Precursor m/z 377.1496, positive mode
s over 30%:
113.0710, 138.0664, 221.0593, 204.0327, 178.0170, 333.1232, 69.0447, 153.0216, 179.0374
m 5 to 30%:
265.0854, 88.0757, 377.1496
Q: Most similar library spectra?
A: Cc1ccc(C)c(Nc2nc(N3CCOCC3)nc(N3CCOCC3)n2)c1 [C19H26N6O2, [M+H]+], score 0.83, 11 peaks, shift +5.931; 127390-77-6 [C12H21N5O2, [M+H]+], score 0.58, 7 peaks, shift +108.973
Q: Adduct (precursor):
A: [M+H]+
Q: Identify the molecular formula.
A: C17H21ClN6O2
Q: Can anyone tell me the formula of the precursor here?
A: C17H22ClN6O2+
Q: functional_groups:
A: aniline nitrogen, benzene ring, morpholine, aryl chloride
Q: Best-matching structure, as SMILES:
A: Clc1ccccc1Nc1nc(N2CCOCC2)nc(N2CCOCC2)n1
Q: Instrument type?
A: Orbitrap ID-X
Q: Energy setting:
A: 60% (normalized)
